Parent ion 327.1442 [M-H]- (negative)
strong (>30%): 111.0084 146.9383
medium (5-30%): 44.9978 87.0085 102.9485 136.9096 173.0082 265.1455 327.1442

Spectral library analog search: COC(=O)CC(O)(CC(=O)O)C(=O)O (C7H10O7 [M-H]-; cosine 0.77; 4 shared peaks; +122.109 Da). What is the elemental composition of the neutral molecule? C16H24O7. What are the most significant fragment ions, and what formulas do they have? 173.0082 C6H5O6-, 111.0084 C5H3O3-, 87.0085 C3H3O3-, 44.9978 CHO2-. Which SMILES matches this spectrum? CC1(C)C2CCC1(C)C(OC(=O)CC(O)(CC(=O)O)C(=O)O)C2. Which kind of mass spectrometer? Orbitrap ID-X. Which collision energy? NCE 30.
